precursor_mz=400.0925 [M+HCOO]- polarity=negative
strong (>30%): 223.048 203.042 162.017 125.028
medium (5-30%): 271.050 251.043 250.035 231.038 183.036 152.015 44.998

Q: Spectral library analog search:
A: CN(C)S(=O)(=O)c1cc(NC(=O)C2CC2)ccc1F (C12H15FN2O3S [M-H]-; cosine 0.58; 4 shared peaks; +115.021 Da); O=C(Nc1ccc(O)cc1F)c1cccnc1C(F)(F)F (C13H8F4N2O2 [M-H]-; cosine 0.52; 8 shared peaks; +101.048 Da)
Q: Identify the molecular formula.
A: C16H13F4N3O2
Q: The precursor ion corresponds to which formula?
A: C17H14F4N3O4-
Q: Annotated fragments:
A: 271.050 C12H7F4N2O-; 231.038 C12H5F2N2O-; 223.048 C11H6F3N2-; 183.036 C11H4FN2-; 162.017 C6H3F3NO-; 152.015 C7H3FNO2-
Q: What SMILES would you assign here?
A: NC1(C(=O)Nc2ccc(Oc3ccc(C(F)(F)F)cn3)c(F)c2)CC1
Q: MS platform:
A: Orbitrap ID-X
Q: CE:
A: NCE 60
